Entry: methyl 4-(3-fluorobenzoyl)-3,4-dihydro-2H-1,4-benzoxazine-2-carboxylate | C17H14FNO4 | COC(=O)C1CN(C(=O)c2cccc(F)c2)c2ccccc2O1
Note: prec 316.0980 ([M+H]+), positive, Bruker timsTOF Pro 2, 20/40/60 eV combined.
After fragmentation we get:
<masses>74.0151 75.0229 95.0293 123.0245 316.0985</masses>
<heights>0.03 0.07 0.57 1.00 0.02</heights>
Collision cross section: 163.8
